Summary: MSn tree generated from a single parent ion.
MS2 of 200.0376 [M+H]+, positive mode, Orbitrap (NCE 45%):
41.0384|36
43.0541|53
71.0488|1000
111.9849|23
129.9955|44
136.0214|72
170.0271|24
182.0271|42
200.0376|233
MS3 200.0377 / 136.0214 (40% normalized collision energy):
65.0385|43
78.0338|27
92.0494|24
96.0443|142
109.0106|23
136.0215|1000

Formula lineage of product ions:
C8H10NO3S+, minus CH4O3 gives C7H6NS+
{"formula": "C8H9NO3S", "smiles": "C1CCC(c2nc(C(=O)O)cs2)O1"}
